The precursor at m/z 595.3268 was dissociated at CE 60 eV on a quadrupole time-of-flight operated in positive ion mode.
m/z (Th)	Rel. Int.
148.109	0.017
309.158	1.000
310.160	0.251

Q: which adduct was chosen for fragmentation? [2M+Na]+
What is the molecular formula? C17H22N2O2
Main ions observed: 309.158 C17H22N2NaO2+
Functional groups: amide, benzene ring
Give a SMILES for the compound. CCN(C(=O)Cc1noc2ccccc12)C1CCCCC1
